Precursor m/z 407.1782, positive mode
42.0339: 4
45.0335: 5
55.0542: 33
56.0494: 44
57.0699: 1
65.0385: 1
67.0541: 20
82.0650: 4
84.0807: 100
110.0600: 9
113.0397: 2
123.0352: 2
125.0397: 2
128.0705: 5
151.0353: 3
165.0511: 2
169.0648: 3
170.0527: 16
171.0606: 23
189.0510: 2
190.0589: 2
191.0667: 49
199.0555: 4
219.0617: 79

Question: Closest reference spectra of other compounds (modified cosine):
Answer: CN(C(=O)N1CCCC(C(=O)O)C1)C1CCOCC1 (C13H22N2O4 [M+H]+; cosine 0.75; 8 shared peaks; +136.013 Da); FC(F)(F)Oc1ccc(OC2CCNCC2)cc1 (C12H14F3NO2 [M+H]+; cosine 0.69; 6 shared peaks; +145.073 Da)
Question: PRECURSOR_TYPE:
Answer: [M+H]+
Question: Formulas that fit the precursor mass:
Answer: C21H24F2N2O4 (+1.3 ppm), C16H34Cl2FN2O2P (-2.4 ppm), C25H27O3P (+2.8 ppm), C20H29ClF2O4 (-3.2 ppm), C18H32Cl2N4S (-3.8 ppm); 66 CHNOPSFCl formulas within 5 ppm
Question: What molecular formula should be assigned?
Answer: C21H24F2N2O4
Question: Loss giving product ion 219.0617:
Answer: C8H16N2O3
Question: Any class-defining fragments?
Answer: 84.0807 = tetrahydropyridinium (piperidine type)
Question: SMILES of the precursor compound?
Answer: O=C(NCc1ccc(Oc2ccccc2F)c(F)c1)N1CCC(OCCO)CC1
Question: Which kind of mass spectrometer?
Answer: Orbitrap ID-X
Question: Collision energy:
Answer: NCE 60%
